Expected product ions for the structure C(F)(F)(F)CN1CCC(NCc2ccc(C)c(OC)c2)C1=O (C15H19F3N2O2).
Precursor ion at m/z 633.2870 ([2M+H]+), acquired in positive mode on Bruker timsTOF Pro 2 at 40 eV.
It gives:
strong (>30%): 135.0804
medium (5-30%): 127.0365 145.0763
weak (<5%): 105.0704 145.0787
